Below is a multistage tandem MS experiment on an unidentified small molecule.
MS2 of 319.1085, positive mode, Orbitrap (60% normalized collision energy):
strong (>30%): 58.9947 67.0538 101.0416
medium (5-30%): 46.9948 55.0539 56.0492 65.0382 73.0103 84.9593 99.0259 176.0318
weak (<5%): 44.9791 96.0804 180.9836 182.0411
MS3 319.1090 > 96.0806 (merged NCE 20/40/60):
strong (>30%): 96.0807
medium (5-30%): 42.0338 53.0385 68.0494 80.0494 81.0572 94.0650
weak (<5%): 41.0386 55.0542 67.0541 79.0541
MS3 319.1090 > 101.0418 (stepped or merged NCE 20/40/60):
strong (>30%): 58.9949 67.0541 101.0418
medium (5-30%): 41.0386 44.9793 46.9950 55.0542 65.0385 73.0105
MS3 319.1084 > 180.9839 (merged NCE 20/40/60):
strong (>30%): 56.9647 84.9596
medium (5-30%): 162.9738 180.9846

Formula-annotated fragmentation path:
C14H18F3N2OS+ -(C8H8F3NOS)-> C6H10N+
C14H18F3N2OS+ -(C9H9F3N2O)-> C5H9S+
{"adduct": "[M+H]+", "formula": "C14H17F3N2OS", "smiles": "FC(F)(F)c1cc(OC2CN(C3CCSCC3)C2)ccn1"}
